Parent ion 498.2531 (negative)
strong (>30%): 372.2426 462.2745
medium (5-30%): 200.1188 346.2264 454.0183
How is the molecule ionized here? [M+Cl]-. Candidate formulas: C28H37N3O3 (+0.4 ppm), C20H41N5O5S (+1.9 ppm), C22H39F2N3O5 (-4.5 ppm); 38 CHNOPSFCl formulas within 5 ppm. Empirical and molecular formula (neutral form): C28H37N3O3. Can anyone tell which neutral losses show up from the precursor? ClH (hydrogen chloride) to 462.2745. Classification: Benzimidazoles. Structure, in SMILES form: CCOCCn1c(C2CCN(CCc3ccc(C(C)(C)C(=O)O)cc3)CC2)nc2ccccc21. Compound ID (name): Bilastine. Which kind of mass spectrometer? Orbitrap ID-X. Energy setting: NCE 15/20/60 merged.
